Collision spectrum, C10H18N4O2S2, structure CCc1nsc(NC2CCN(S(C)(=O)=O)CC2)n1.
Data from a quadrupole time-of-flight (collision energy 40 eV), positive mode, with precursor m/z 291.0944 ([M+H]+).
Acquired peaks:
s (over 30%) at m/z 84.0818.
m (5 to 30%) at m/z 75.0021	82.0662	83.0740	88.0225	108.0119	130.0440	162.0590.
w (up to 5%) at m/z 103.0331	142.0437.
